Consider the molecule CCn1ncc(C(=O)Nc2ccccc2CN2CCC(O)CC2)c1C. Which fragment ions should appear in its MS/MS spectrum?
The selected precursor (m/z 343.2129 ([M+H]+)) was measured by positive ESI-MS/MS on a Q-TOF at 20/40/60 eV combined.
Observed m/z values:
102.092:5[C5H12NO+] 104.050:6[C7H6N+] 109.040:53[C5H5N2O+] 123.092:8 132.045:100[C8H6NO+] 137.071:78[C7H9N2O+] 242.129:80[C14H16N3O+] 343.213:92[C19H27N4O2+]
Collision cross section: 185.9
